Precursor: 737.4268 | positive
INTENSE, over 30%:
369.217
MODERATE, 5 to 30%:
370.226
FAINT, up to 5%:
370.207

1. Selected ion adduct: [2M+H]+
2. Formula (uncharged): C22H28N2O3
3. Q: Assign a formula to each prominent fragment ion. 369.217 C22H29N2O3+
4. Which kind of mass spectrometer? Bruker timsTOF Pro 2
5. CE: 20 eV
